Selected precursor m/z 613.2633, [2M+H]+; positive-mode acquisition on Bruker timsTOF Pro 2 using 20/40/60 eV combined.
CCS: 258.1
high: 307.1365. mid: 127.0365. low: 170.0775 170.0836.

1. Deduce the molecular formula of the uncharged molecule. C15H16F2N4O
2. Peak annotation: 307.1365 C15H17F2N4O+; 170.0775 C9H10F2N+
3. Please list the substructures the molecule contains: amide, benzene ring, aryl fluoride
4. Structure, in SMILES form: CN(Cc1c(F)cccc1F)C(=O)C1CCc2nncn2C1
